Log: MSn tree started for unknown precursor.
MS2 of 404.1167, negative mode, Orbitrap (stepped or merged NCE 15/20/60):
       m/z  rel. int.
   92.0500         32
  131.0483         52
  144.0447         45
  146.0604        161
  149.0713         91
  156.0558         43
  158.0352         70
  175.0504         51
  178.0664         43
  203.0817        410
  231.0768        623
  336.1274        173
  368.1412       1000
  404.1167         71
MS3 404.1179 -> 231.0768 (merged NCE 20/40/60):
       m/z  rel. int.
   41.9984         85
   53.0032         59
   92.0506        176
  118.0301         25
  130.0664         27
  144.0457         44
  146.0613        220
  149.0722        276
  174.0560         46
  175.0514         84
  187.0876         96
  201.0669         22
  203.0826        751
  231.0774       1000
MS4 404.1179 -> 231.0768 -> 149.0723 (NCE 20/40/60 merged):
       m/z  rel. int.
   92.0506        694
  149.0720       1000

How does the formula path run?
C20H20ClFN3O3- -(C8H9ClFN)-> C12H11N2O3- -(C4H2O2)-> C8H9N2O-
Adduct: [M+Cl]-
Formula: C20H20FN3O3
Smiles: CNC(=O)c1cccc(NC(=O)C2CC(=O)N(c3ccc(F)c(C)c3)C2)c1
